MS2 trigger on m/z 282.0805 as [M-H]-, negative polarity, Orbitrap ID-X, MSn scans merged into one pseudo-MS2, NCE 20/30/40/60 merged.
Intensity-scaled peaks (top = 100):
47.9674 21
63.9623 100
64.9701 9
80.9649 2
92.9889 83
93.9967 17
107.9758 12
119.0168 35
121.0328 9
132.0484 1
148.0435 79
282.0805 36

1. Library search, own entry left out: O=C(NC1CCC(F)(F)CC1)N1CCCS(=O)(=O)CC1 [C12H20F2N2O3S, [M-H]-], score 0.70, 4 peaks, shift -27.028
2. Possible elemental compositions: C13H17NO4S (-0.2 ppm), C11H19F2NOS2 (+0.6 ppm), C6H12ClF2N9 (+1.9 ppm), C14H10FN5O (+3.0 ppm), C13H15ClFN3O (-3.5 ppm); 14 CHNOPSFCl formulas within 5 ppm
3. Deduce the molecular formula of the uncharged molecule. C13H17NO4S
4. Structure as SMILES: CN(Cc1ccc(C(=O)O)cc1)S(=O)(=O)CC1CC1
